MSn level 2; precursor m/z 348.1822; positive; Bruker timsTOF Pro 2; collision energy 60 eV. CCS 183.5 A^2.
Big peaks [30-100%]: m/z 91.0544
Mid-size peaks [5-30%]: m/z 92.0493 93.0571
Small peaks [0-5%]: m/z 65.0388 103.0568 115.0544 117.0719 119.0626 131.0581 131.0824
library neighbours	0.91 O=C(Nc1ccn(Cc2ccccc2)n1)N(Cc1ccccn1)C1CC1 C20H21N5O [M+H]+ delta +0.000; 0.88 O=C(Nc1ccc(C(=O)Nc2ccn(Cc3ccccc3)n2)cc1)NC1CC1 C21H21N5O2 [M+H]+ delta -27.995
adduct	[M+H]+
neutral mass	347.1746
candidate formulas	C20H21N5O (+0.9 ppm), C14H28F3NO3S (+2.1 ppm), C14H26ClN5O3 (+7.2 ppm); 41 CHNOPSFCl formulas within 10 ppm
formula	C20H21N5O
diagnostic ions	91.0544 = benzyl/tropylium
smiles	O=C(NC(c1ccccc1)C1CCC1)c1cn(Cc2cccnc2)nn1
